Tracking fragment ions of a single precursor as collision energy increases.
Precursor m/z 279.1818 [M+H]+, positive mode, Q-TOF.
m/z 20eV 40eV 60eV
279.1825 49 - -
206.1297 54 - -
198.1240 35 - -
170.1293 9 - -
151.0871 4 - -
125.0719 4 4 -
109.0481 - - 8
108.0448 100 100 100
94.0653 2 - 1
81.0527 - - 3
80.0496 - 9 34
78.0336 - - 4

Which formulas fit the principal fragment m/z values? 206.1297 C11H16N3O+, 198.1240 C9H16N3O2+, 108.0448 C6H6NO+, 80.0496 C5H6N+
Based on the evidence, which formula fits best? C14H22N4O2
Annotation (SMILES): c1ccc(C(=O)N2CCN(CC(=O)N(C)C)CC2)n1C
